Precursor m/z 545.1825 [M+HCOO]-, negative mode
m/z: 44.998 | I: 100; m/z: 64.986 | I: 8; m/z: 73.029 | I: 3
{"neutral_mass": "500.1844", "candidate_formulas": "C25H31F3O5S (-0.3 ppm), C17H33ClF4N4O4S (-0.8 ppm), C12H31ClF2N10O5S (-2.6 ppm), C13H34FN6O9PS (+2.7 ppm); 191 CHNOPSFCl formulas within 5 ppm", "formula": "C25H31F3O5S", "class": "Steroids and steroid derivatives / Steroid esters", "smiles": "C1C(O)C2(F)C(CC(F)C3=CC(=O)C=CC32C)C2CC(C)C(OC(=O)CC)(C(=O)SCF)C12C", "name": "Fluticasone propionate", "instrument": "Orbitrap ID-X", "collision_energy": "NCE 60"}
